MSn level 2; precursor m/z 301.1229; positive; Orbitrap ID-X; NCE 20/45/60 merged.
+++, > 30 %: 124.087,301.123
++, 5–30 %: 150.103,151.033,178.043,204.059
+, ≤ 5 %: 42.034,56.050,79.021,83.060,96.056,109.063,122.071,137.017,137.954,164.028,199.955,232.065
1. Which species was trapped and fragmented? [M+H]+
2. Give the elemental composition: C14H16N6S
3. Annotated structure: c12cnccc1sc(N1CCN(c3nccn3C)CC1)n2
